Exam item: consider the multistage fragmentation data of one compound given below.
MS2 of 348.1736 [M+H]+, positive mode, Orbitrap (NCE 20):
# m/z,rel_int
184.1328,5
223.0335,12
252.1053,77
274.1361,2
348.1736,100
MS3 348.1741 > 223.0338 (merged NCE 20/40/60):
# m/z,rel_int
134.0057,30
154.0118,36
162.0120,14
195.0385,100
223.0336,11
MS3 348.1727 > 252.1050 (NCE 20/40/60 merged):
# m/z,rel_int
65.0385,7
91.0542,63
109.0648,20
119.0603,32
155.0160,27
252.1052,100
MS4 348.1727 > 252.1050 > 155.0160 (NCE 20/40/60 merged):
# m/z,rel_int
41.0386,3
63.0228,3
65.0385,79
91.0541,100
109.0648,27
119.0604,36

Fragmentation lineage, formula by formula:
C18H26N3O2S+ -(C5H8N2)-> C13H18NO2S+ -(C6H11N)-> C7H7O2S+
Formula	C18H25N3O2S
Smiles	CCc1nccn1CC1CCN(S(=O)(=O)c2ccc(C)cc2)CC1
